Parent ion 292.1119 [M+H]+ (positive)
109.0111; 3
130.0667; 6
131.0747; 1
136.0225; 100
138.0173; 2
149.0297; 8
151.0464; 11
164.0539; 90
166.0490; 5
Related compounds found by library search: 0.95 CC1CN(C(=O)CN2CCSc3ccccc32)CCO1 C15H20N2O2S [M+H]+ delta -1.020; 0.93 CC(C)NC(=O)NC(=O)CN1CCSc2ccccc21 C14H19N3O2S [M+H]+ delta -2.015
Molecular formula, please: C14H17N3O2S
Key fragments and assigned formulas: 164.0539 C9H10NS+, 151.0464 C8H9NS+, 149.0297 C8H7NS+, 136.0225 C7H6NS+, 130.0667 C9H8N+, 109.0111 C6H5S+
Detected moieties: amide; lactam; aniline nitrogen; thioether; benzene ring; piperazine
Suggested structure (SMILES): O=C1CN(C(=O)CN2CCSc3ccccc32)CCN1
Instrument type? Bruker timsTOF Pro 2
Which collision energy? 40 eV
Collision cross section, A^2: 169.1
